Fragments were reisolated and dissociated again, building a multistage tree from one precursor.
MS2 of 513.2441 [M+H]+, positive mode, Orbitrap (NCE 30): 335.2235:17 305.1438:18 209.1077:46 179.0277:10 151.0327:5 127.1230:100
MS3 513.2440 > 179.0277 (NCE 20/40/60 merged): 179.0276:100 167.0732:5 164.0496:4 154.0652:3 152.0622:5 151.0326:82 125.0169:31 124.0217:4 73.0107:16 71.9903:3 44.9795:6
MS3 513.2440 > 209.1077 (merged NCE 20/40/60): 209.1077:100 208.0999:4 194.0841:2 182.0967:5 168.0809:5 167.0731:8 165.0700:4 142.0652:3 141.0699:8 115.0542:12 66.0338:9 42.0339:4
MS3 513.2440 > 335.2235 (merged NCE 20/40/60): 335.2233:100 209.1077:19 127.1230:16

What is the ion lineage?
C29H33N6OS+ -(C21H26N4)-> C8H7N2OS+
C29H33N6OS+ -(C15H20N4OS)-> C14H13N2+
C29H33N6OS+ -(C8H6N2OS)-> C21H27N4+
Neutral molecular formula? C29H32N6OS. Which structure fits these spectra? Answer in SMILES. Cc1cc(-c2ccc3c(c2)CCC3N2CC3(CCN(C(=O)Cc4cn5cc(C)sc5n4)CC3)C2)ncn1.
